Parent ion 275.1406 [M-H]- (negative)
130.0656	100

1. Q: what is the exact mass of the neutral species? 276.1474
2. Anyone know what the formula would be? C15H20N2O3
3. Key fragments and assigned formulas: 130.0656 C9H8N-
4. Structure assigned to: N-(1,3-dihydroxy-2-methylpropan-2-yl)-2-(3-methyl-1H-indol-1-yl)acetamide
5. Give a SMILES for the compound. c1cccc2c1c(C)cn2CC(=O)NC(C)(CO)CO
6. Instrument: Bruker timsTOF Pro 2
7. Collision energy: 40 eV
8. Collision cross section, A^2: 178.7
